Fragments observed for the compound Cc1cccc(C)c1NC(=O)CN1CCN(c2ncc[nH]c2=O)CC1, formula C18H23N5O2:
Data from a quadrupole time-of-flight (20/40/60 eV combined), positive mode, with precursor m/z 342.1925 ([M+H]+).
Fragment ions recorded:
medium	82.0659,111.0557,134.0969,167.0934
large	138.0667,164.0824,193.1092,342.1935
Ion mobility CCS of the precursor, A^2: 188.3
